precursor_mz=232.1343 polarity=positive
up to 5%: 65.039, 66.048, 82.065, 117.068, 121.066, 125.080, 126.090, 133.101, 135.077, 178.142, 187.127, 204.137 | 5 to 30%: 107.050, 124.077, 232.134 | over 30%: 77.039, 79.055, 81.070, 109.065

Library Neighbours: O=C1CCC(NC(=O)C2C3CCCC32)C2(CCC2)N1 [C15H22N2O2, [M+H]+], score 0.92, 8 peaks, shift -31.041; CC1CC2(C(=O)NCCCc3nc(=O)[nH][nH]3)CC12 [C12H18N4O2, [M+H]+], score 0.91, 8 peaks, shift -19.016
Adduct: [M+H-H2O]+
Candidate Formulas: C14H19NO3 (+4.4 ppm), C12H16FN5 (-5.6 ppm), C9H20ClN5O (+7.8 ppm), C8H20N5O2P (+8.5 ppm), C11H23NO3S (-9.1 ppm); 8 CHNOPSFCl formulas within 10 ppm
Formula: C14H19NO3
Fragments: 109.065 C7H9O+, 107.050 C7H7O+, 81.070 C6H9+, 79.055 C6H7+, 77.039 C6H5+
Smiles: OC(=O)C1CC1C1CC1NC(=O)C12CCCC1C2
Instrument: Bruker timsTOF Pro 2
Collision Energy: stepped 20/40/60 eV
Ccs: 156.9
